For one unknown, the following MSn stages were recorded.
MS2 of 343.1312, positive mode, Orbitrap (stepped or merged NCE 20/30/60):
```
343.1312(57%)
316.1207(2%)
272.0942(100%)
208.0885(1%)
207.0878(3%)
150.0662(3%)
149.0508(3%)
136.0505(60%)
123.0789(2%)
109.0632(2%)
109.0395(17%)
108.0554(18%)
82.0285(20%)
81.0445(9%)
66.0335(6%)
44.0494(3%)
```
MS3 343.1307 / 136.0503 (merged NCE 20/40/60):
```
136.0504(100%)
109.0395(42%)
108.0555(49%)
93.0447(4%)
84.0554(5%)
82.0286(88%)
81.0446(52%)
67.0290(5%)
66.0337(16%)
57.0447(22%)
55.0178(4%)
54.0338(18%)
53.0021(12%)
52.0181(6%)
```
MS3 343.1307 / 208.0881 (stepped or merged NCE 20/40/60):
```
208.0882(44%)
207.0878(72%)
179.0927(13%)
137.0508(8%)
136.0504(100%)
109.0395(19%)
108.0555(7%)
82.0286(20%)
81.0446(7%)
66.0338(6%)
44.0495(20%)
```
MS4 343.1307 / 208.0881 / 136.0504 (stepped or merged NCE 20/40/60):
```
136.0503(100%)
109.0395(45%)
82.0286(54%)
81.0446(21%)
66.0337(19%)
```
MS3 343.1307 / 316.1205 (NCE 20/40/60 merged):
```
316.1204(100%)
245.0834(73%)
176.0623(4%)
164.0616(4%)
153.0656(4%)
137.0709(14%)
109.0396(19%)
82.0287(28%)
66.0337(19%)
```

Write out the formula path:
C16H16FN6O2+, minus CHN gives C15H15FN5O2+
Adduct: [M+H]+
Formula: C16H15FN6O2
Smiles: CNC(=O)CN(C)c1ncncc1-c1nc(-c2ccccc2F)no1
